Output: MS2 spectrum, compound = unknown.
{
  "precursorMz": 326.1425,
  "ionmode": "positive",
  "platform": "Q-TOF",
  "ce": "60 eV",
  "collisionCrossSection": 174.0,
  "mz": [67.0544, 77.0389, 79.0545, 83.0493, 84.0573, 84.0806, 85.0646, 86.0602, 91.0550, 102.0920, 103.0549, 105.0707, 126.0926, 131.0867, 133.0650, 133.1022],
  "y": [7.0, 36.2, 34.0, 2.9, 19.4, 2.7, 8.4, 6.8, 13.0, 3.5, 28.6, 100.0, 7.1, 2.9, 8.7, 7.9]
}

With [M+H]+ as the ion type, we get M = 326.1425 - 1.0073 = 325.1352.
Taking C16H23NO4S from the 38 candidates at 10 ppm (+1.4 ppm error, RDBE 6).
My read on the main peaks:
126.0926 C7H12NO+, loss of C9H12O3S
105.0707 C8H9+, loss of C8H15NO4S
103.0549 C8H7+, loss of C8H17NO4S
91.0550 C7H7+, loss of C9H17NO4S
86.0602 C4H8NO+, loss of C12H16O3S
85.0646 C5H9O+, loss of C11H15NO3S
84.0573 C5H8O+, loss of C11H16NO3S
77.0389 C6H5+, loss of C10H19NO4S; phenyl
67.0544 C5H7+, loss of C11H17NO4S
Substructures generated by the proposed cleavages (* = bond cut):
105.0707 *c1ccc(C)cc1C
103.0549 *c1ccc(C)cc1C
86.0602 *CNC(=O)C(*)C
85.0646 *CC1CCCO1
This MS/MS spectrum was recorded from Cc1ccc(S(=O)(=O)C(C)C(=O)NCC2CCCO2)c(C)c1, which has the formula C16H23NO4S.
Because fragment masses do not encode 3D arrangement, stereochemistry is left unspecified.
